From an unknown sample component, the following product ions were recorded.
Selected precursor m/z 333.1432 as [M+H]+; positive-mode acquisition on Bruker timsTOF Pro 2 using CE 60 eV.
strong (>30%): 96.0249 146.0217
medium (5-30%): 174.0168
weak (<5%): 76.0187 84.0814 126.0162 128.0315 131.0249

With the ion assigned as [M+H]+, the free molecule has mass 333.1432 - 1.0073 = 332.1359.
Taking C15H19F3N2O3 from the 62 candidates at 10 ppm (+3.5 ppm error, RDBE 6).
Going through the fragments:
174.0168 C7H3F3NO+, loss of C8H17NO2
146.0217 C6H3F3N+, loss of C9H17NO3
76.0187 C5H2N+, loss of C10H18F3NO3
Fragment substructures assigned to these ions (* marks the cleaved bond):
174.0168 *C(=O)c1cccnc1C(F)(F)F
146.0217 *c1cccnc1C(F)(F)F
76.0187 *c1cccnc1*
The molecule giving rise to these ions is COCC1CN(C(=O)c2cccnc2C(F)(F)F)CC(C)(C)O1 (C15H19F3N2O3).
